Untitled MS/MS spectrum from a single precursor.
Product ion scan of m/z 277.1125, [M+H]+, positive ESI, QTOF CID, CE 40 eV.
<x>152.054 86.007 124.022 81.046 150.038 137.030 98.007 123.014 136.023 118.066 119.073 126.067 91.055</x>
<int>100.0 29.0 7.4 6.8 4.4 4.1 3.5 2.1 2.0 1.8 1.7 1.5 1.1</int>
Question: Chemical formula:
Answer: C13H16N4OS
Question: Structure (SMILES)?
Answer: O=C(Cn1cccn1)NC1(c2nccs2)CCCC1
